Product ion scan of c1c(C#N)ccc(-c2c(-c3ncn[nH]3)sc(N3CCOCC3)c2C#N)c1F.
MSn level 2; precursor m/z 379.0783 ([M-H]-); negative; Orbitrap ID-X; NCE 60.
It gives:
290.0132,100%
203.0358,36%
274.0185,34%
235.0078,30%
262.0184,30%
229.0387,22%
57.9754,15%
81.9755,13%
288.0309,13%
247.0074,10%
215.0359,8%
220.0384,6%
210.0126,6%
218.0465,5%
191.0359,5%
261.0121,5%
287.0233,5%
207.9970,3%
263.0015,3%
263.0269,3%
